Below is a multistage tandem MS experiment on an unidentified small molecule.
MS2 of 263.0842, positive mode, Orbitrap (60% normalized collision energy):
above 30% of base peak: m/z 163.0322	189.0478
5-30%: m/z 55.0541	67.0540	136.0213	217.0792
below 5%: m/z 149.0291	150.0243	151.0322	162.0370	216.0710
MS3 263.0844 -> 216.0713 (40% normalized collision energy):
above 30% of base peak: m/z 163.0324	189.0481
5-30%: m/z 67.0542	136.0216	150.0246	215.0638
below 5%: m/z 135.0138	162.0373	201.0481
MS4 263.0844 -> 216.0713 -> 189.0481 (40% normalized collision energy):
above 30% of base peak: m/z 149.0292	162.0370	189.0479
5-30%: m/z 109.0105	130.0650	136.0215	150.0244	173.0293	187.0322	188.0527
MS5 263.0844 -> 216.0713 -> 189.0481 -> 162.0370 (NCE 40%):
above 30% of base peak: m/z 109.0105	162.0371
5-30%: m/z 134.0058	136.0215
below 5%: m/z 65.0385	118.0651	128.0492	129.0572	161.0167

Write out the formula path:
C13H15N2O2S+ -(CH3O2)-> C12H12N2S+ -(C2H3)-> C10H9N2S+ -(CHN)-> C9H8NS+
What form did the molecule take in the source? [M+H]+. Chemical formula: C13H14N2O2S. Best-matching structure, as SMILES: O=C(O)C1CCN(c2nc3ccccc3s2)CC1.
